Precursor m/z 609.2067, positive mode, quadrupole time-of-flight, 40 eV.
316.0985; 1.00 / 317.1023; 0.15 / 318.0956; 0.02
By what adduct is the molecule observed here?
[2M+Na]+
What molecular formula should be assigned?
C15H19NO3S
Deduce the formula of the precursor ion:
C30H38N2NaO6S2+
Fragment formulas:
316.0985 C15H19NNaO3S+
